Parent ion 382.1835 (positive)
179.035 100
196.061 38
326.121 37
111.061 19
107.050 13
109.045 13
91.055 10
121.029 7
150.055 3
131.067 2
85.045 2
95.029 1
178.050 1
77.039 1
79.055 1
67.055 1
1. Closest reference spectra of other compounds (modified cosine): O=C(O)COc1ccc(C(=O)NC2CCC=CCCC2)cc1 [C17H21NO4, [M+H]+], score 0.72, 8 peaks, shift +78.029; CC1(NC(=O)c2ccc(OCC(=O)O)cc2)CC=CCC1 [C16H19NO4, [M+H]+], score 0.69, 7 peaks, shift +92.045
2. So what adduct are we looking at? [M+H]+
3. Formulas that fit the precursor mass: C15H31N3O4S2 (+1.6 ppm), C20H25F2NO4 (+2.8 ppm), C21H26F3NS (+6.3 ppm), C15H23F4N5O2 (-6.7 ppm); 65 CHNOPSFCl formulas within 10 ppm
4. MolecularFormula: C20H25F2NO4
5. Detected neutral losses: C4H8 (butene) to 326.121
6. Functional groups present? ester; amide; benzene ring
7. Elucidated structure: CC(C)(C)OC(=O)COc1ccc(C(=O)NC2CC3(C2)CC(F)(F)C3)cc1
8. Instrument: Bruker timsTOF Pro 2
9. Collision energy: 40 eV
10. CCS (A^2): 208.1
